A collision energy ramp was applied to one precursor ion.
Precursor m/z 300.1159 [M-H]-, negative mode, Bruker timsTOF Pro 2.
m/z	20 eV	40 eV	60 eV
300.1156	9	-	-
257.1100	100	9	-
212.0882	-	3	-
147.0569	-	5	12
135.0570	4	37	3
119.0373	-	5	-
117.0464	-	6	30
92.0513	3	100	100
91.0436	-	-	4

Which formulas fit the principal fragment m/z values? 257.1100 C15H14FN2O-, 147.0569 C8H7N2O-
Which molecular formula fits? C16H16FN3O2
Which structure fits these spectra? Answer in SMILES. NC(=O)Nc1ccc(C(=O)NCCc2ccc(F)cc2)cc1
What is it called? 4-(carbamoylamino)-N-[2-(4-fluorophenyl)ethyl]benzamide
